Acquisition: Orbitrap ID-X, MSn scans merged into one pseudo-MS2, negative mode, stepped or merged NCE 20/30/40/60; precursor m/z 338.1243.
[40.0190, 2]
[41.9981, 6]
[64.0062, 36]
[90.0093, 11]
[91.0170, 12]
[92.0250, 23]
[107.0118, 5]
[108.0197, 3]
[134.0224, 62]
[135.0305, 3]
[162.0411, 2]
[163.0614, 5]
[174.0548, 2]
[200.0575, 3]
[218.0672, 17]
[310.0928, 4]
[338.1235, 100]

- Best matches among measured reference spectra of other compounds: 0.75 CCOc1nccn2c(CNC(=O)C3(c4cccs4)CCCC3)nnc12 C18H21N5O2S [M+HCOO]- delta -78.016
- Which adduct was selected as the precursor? [M-H]-
- Empirical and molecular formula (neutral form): C17H17N5O3
- Write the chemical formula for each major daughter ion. 310.0928 C15H12N5O3-; 218.0672 C9H8N5O2-; 163.0614 C7H7N4O-; 135.0305 C5H3N4O-; 134.0224 C5H2N4O-; 41.9981 CNO-
- Which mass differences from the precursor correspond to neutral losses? C2H4 (ethylene) to 310.0928
- Substructures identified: amide; ketone; benzene ring
- Which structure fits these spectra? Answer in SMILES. C(=O)(NCc1nnc2c(OCC)nccn12)c1ccc(C(C)=O)cc1
